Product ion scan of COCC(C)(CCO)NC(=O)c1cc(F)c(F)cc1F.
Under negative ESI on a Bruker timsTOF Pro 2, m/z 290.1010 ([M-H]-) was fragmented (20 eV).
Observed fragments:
111.006 10
113.061 9
114.057 12
131.012 100
290.101 46
